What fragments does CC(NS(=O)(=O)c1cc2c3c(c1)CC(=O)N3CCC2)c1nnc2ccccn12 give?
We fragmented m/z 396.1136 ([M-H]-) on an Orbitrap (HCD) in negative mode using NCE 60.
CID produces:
over 30% at m/z 118.0406 [C6H4N3-]; 171.0684.
5 to 30% at m/z 91.0297; 147.0320; 63.9620 [O2S-]; 277.0647 [C13H13N2O3S-]; 172.0762; 235.0304; 236.0382 [C11H10NO3S-]; 186.0791.
up to 5% at m/z 175.0633; 184.0398.
